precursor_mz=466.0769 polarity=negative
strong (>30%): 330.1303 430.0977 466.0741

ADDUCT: [M+Cl]-
FORMULA: C21H22ClN3O3S
FRAGMENTS: 430.0977 C21H21ClN3O3S-
CLASS: Benzene and substituted derivatives / Sulfanilides
SMILES: O=C(NCCc1c[nH]c2ccccc12)c1ccc(Cl)c(N2CCCCS2(=O)=O)c1
INSTRUMENT: Orbitrap ID-X
COLLISION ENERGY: NCE 15%
